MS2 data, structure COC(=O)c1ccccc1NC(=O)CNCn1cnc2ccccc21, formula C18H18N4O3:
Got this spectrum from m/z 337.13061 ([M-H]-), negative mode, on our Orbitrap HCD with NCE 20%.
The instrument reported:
| m/z | rel. int. | ion |
|---|---|---|
| 150.05524 | 100 | C8H8NO2- |
| 186.06632 | 35 | C10H8N3O- |
| 305.10324 | 22 | C17H13N4O2- |
| 131.06070 | 8 | C8H7N2- |
| 136.03963 | 8 | C7H6NO2- |
| 158.07155 | 5 | C9H8N3- |
| 287.09274 | 5 | C17H11N4O- |
| 175.05048 | 4 | C9H7N2O2- |
| 278.09235 | 3 |  |
